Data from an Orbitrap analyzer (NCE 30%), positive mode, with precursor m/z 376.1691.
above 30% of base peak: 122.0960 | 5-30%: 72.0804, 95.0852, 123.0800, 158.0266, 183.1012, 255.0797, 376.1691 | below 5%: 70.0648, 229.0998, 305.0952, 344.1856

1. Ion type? [M+H]+
2. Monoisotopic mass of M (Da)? 375.1617
3. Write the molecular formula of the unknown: C19H25N3O3S
4. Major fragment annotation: 255.0797 C11H15N2O3S+; 158.0266 C6H8NO2S+; 122.0960 C8H12N+; 72.0804 C4H10N+; 70.0648 C4H8N+
5. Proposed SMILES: O=C(Nc1cccc(C)c1C)c1[nH]c(C)c(S(=O)(=O)N2CCCC2)c1C
6. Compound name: N-(2,3-DIMETHYLPHENYL)-3,5-DIMETHYL-4-(PYRROLIDINE-1-SULFONYL)-1H-PYRROLE-2-CARBOXAMIDE
